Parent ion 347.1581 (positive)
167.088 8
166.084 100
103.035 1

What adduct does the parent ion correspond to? [M+H]+. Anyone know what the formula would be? C16H21F3N2O3. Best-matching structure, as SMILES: COc1cc(NC(=O)CN2CCCC(C(F)(F)F)C2)cc(OC)c1. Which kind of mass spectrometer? Bruker timsTOF Pro 2. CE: 40 eV. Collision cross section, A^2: 181.9.
